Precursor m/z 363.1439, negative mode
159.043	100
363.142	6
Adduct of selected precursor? [M-H]-
Formulas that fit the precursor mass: C18H19F3N4O (+0.2 ppm), C20H23ClF2N2 (-1.7 ppm), C8H20F4N10S (-4.8 ppm), C13H22F2N6O2S (+5.1 ppm), C16H25FO8 (-6.0 ppm); 82 CHNOPSFCl formulas within 10 ppm
What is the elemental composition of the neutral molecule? C18H19F3N4O
Key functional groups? amide, benzene ring, piperidine, pyrimidine, trifluoromethyl
What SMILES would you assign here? O=C(Cc1ccc(C(F)(F)F)cc1)NC1CCN(c2ncccn2)CC1
Instrument: Bruker timsTOF Pro 2
Energy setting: stepped 20/40/60 eV
Collision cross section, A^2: 190.7
